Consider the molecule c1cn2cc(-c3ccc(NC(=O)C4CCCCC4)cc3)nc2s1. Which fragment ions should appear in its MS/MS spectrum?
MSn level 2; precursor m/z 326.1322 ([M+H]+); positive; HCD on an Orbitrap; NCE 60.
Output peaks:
peak_mz: [326.1322, 217.0432, 216.0593, 215.0515, 199.0326, 189.0483, 157.0635, 131.0604, 117.0574, 106.0650, 83.0855, 55.0542]
relInt: [20, 9, 100, 8, 6, 9, 3, 4, 5, 4, 44, 44]
ann: ["C18H20N3OS+", null, "C11H10N3S+", null, "C11H7N2S+", null, null, null, "C8H7N+", "C7H8N+", "C6H11+", "C4H7+"]
